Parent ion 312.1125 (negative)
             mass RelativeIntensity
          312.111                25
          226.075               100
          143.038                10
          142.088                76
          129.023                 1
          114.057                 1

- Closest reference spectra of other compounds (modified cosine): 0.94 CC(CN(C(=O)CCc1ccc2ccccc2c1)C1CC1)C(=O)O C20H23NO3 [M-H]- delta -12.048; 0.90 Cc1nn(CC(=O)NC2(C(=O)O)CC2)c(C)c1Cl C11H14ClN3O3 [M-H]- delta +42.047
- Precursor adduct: [M-H]-
- What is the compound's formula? C14H20ClN3O3
- Product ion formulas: 226.075 C10H13ClN3O-; 143.038 C6H8ClN2-; 142.088 C7H12NO2-
- Detected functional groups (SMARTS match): carboxylic acid; amide; pyrazole; aryl chloride
- Top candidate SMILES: Cc1nn(CC(=O)N(CC(C)C(=O)O)C2CC2)c(C)c1Cl
- Which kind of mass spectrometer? Bruker timsTOF Pro 2
- Energy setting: 20 eV
- Collision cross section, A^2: 175.8
